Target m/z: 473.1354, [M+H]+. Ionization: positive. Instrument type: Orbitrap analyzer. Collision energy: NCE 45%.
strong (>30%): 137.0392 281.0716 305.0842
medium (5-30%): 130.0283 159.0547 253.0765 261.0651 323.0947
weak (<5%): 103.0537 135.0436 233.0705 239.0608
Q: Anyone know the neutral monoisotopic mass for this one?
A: 472.1271
Q: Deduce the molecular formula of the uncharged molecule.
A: C22H16F4N6O2
Q: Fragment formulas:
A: 281.0716 C16H10FN2O2+, 159.0547 C9H7N2O+, 137.0392 C8H6FO+
Q: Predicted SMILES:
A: O=C(c1cc(Cc2n[nH]c(=O)c3ccccc23)ccc1F)N1CCn2nc(C(F)(F)F)nc2C1
Q: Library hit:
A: Fluzoparib
